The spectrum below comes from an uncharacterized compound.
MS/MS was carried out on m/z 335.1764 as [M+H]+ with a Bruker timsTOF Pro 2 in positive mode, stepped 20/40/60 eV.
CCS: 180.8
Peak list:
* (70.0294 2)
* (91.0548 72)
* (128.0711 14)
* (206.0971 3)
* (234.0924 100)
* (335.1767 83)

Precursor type [M+H]+; M(neutral) = 335.1764 - 1.0073 = 334.1691 Da.
38 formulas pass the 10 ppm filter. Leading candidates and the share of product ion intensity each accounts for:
C13H24ClFN6O +2.1 ppm, 91%
C12H24FN6O2P +2.6 ppm, 99%
C21H22N2O2 +3.0 ppm, 100%
C11H20F2N8O2 +4.2 ppm, 100%
C14H19FN8O +7.6 ppm, 92%
Rather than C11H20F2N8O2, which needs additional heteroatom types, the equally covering C21H22N2O2 is selected (+3.0 ppm, RDBE 12).
Reading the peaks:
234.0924 C16H12NO+, loss of C5H11NO
128.0711 C6H10NO2+, loss of C15H13N
91.0548 C7H7+, loss of C14H16N2O2; benzyl/tropylium
Bond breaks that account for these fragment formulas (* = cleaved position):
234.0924 *C(=O)c1cn(Cc2ccccc2)c2ccccc12
128.0711 *C(=O)N1CCOC(C)C1
91.0548 *Cc1ccccc1
The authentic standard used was 1-benzyl-3-(2-methylmorpholine-4-carbonyl)-1H-indole, C21H22N2O2, SMILES CC1CN(C(=O)c2cn(Cc3ccccc3)c3ccccc23)CCO1.
